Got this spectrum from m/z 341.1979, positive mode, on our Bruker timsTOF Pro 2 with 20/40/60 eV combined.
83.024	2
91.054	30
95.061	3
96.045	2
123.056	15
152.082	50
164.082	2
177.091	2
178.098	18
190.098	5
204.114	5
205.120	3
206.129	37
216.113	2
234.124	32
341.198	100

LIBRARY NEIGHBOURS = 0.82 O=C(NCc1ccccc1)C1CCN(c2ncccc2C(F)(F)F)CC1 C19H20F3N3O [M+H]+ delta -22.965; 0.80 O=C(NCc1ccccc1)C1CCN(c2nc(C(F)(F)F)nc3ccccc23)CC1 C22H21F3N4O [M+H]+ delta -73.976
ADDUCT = [M+H]+
FORMULA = C19H24N4O2
PRECURSOR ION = C19H25N4O2+
FRAGMENTS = 234.124 C12H16N3O2+, 206.129 C11H16N3O+, 204.114 C11H14N3O+, 190.098 C10H12N3O+, 178.098 C9H12N3O+, 152.082 C7H10N3O+, 123.056 C6H7N2O+, 91.054 C7H7+
RDBE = 10
GROUPS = amide, methoxy, benzene ring, piperidine, pyrimidine
SMILES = COc1cc(C)nc(N2CCC(C(=O)NCc3ccccc3)CC2)n1
